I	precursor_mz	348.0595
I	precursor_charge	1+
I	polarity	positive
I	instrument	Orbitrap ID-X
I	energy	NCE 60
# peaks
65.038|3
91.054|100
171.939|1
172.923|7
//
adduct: [M+H]+
formula: C17H18BrNO2
fragments: 172.923 C5H2BrO2+; 91.054 C7H7+
smiles: O=C(c1ccc(Br)o1)N(Cc1ccccc1)CC1CCC1
